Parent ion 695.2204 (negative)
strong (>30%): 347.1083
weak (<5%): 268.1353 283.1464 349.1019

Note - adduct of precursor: [2M-H]-
What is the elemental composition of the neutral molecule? C17H20N2O4S
Record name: 4-(5-tert-butyl-2,3-dihydro-1H-indole-1-carbonyl)furan-2-sulfonamide
In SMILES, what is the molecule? CC(C)(C)c1ccc2c(c1)CCN2C(=O)c1coc(S(N)(=O)=O)c1
Instrument: Bruker timsTOF Pro 2
Energy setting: 20/40/60 eV combined
CCS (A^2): 261.3
